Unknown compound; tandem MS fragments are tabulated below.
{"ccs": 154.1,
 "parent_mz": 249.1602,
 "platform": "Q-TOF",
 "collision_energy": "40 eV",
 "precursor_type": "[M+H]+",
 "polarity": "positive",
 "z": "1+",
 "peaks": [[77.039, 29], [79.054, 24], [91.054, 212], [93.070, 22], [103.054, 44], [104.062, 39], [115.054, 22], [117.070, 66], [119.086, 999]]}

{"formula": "C14H20N2O2", "smiles": "Cc1cccc(C)c1CN1CCOC(C(N)=O)C1", "name": "4-[(2,6-dimethylphenyl)methyl]morpholine-2-carboxamide"}
